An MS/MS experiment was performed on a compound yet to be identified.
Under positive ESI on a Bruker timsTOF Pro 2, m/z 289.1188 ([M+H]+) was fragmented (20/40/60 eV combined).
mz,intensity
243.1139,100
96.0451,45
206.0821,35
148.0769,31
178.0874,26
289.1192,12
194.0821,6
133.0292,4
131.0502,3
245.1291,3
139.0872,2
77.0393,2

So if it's [M+H]+, the molecule itself is 289.1188 - 1.0073 = 288.1115 Da.
Formula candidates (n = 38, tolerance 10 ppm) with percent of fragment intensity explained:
C8H16N8O2S -0.6 ppm, 87%
C15H16N2O4 +1.8 ppm, 100%
C10H17ClN6O2 +4.8 ppm, 97%
C9H17N6O3P +5.4 ppm, 100%
C8H13FN8O3 +7.1 ppm, 100%
Tied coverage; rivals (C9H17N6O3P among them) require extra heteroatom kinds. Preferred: C15H16N2O4, +1.8 ppm, RDBE 9.
Explained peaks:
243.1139 C14H15N2O2+, loss of formic acid (or H2O + CO) (CH2O2)
206.0821 C11H12NO3+, loss of C4H5NO
194.0821 C10H12NO3+, loss of C5H5NO
178.0874 C10H12NO2+, loss of C5H5NO2
148.0769 C9H10NO+, loss of C6H7NO3
133.0292 C8H5O2+, loss of C7H12N2O2
96.0451 C5H6NO+, loss of C10H11NO3
What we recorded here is 4-[(5-methyl-1,3-oxazol-2-yl)methyl]-2,3,4,5-tetrahydro-1,4-benzoxazepine-5-carboxylic acid, with formula C15H16N2O4 and SMILES Cc1cnc(CN2CCOc3ccccc3C2C(=O)O)o1.
